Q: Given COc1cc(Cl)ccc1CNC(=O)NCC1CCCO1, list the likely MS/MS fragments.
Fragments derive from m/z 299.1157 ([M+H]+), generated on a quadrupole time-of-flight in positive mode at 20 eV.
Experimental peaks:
# minor, up to 5%
299.1160 [C14H20ClN2O3+]
# intermediate, 5 to 30%
155.0263 [C8H8ClO+]	85.0650 [C5H9O+]
# dominant, over 30%
102.0916 [C5H12NO+]
CCS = 168.1
